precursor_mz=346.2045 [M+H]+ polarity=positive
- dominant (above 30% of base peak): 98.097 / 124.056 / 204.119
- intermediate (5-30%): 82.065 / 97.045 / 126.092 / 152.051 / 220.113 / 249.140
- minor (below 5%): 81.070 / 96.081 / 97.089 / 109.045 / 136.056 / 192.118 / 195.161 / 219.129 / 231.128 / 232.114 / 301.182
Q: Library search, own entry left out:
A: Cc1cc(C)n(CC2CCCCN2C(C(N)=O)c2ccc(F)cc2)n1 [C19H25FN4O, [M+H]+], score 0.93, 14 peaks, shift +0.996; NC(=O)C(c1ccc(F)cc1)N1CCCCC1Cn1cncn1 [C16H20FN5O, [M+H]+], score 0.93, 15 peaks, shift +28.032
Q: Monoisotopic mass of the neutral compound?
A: 345.1965
Q: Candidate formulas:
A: C18H24FN5O (+2.1 ppm), C14H29F2NO6 (+2.7 ppm), C17H29ClFN3O (-3.2 ppm), C17H28FNO5 (+6.0 ppm); 27 CHNOPSFCl formulas within 10 ppm
Q: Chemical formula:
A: C18H24FN5O
Q: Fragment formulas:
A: 204.119 C13H15FN+, 124.056 C7H7FN+, 98.097 C6H12N+
Q: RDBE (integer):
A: 9
Q: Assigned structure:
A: Cc1nc(C)n(CC2CCCCN2C(C(N)=O)c2ccc(F)cc2)n1
Q: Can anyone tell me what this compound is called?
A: 2-{2-[(3,5-dimethyl-1H-1,2,4-triazol-1-yl)methyl]piperidin-1-yl}-2-(4-fluorophenyl)acetamide
Q: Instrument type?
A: Bruker timsTOF Pro 2
Q: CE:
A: 40 eV
Q: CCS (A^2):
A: 178.7
